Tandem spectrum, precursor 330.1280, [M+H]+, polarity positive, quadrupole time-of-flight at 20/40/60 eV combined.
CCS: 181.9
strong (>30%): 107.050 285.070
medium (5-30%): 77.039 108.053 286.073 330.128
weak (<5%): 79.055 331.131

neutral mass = 329.1198
formula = C17H19N3O2S
fragments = 285.070 C15H13N2O2S+; 107.050 C7H7O+; 79.055 C6H7+; 77.039 C6H5+
smiles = CN(C)CCN(Cc1cccc(O)c1)C(=O)c1cc(C#N)cs1
